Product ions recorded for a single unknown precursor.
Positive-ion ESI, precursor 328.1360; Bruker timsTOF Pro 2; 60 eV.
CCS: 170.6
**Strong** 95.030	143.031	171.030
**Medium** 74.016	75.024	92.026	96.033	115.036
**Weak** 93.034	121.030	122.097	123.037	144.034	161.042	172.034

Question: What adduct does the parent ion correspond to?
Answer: [M+H]+
Question: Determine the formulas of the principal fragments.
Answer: 171.030 C10H5NO2+, 143.031 C7H5F2O+, 115.036 C6H5F2+
Question: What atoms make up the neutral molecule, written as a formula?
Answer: C16H19F2NO4
Question: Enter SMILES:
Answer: OC(=O)CCC1CCCCN1C(=O)c1cccc(OC(F)F)c1
